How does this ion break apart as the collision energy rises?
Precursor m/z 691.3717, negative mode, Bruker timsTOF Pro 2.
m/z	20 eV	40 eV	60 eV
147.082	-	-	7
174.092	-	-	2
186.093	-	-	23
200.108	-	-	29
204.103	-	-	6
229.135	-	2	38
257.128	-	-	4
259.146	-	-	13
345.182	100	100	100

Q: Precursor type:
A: [2M-H]-
Q: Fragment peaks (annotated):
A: 345.182 C19H25N2O4-, 259.146 C15H19N2O2-, 229.135 C14H17N2O-, 200.108 C13H14NO-, 186.093 C12H12NO-
Q: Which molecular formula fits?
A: C19H26N2O4
Q: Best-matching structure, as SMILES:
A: c1(C(=O)N2CCN(C(C)CC(=O)O)CC2)cccc2c1OCC2(C)C
